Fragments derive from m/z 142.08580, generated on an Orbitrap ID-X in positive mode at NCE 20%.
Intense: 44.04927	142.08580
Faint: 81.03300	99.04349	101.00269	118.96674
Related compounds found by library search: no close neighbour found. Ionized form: [M+H]+. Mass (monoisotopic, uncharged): 141.0790. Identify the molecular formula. C7H11NO2. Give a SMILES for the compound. CN1CCC=C(C(=O)O)C1. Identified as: Arecaidine. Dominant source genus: Areca.
